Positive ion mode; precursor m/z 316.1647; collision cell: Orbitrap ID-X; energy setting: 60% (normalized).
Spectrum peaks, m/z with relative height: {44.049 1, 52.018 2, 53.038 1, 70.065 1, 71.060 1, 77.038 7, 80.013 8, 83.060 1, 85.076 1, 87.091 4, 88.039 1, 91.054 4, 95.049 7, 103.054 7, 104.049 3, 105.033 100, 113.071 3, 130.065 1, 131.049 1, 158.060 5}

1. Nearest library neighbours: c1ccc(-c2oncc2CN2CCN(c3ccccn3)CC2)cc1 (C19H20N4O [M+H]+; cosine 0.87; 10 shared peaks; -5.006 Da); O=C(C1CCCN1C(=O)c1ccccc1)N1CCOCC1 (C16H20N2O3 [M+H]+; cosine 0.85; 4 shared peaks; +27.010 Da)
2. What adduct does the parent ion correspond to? [M+H]+
3. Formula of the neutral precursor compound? C17H21N3O3
4. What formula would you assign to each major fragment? 158.060 C10H8NO+; 87.091 C4H11N2+; 80.013 C4H2NO+; 77.038 C6H5+
5. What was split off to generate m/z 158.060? C7H14N2O2
6. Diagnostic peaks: 77.038 = phenyl
7. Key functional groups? tertiary amine, carbamate, benzene ring, piperazine
8. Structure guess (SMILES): CCOC(=O)N1CCN(Cc2cnoc2-c2ccccc2)CC1
9. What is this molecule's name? ETHYL 4-[(5-PHENYL-1,2-OXAZOL-4-YL)METHYL]PIPERAZINE-1-CARBOXYLATE
